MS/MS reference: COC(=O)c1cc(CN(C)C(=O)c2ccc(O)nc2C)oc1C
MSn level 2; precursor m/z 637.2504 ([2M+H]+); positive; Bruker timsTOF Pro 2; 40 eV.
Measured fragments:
Intense	136.040	153.056	167.083	287.102	319.128
Moderate	179.083	276.087
Faint	150.055	179.089	184.096	232.138
